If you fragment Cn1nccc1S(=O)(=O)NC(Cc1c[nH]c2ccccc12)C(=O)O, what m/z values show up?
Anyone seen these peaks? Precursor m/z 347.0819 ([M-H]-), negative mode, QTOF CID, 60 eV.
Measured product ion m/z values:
- DOMINANT: 77.965 81.045 160.018
- INTERMEDIATE: 142.066 145.008
- MINOR: 96.056 116.050
